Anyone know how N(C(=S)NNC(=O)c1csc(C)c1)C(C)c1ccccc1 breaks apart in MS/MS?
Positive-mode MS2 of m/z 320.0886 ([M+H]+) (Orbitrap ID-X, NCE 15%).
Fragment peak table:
mz_values = [99.026,105.070,125.005,157.043,198.999,216.026];
intensity_values = [4,19,47,100,9,49];
ion = ["C5H7S+","C8H9+","C6H5OS+","C6H9N2OS+","C7H7N2OS2+","C7H10N3OS2+"]
